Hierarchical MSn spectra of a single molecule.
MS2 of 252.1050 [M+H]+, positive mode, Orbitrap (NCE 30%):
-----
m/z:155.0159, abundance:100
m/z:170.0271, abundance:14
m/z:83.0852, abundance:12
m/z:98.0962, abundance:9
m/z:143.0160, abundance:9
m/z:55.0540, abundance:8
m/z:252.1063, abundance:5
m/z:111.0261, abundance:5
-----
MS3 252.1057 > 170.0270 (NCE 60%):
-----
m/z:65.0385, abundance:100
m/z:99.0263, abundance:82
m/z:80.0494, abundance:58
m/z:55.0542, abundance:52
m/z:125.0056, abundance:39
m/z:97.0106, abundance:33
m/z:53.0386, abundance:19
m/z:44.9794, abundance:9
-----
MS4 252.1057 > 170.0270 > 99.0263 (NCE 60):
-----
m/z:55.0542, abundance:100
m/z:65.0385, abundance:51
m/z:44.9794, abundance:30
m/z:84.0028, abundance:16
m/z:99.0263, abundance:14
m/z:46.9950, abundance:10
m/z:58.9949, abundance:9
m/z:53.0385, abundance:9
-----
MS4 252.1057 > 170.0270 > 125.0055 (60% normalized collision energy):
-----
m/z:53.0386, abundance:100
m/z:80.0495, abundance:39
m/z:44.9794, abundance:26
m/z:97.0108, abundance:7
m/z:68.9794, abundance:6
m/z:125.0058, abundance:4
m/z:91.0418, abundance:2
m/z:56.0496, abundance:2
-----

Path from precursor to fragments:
C13H18NO2S+ -(C6H10)-> C7H8NO2S+ -(C2HNO2)-> C5H7S+
C13H18NO2S+ -(C6H10)-> C7H8NO2S+ -(CH3NO)-> C6H5OS+
{"formula": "C13H17NO2S", "smiles": "O=C(O)c1cc2c(s1)CN(C1CCCCC1)C2"}
